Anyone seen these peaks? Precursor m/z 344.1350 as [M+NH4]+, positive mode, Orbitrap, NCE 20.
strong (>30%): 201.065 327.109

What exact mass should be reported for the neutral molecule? 326.1015
State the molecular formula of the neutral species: C16H14N4O4
Identify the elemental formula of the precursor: C16H18N5O4+
Can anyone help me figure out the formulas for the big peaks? 327.109 C16H15N4O4+; 201.065 C11H9N2O2+
Structure, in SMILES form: Cc1ocnc1C(=O)NCc1cccc(-n2ccc(C(=O)O)n2)c1
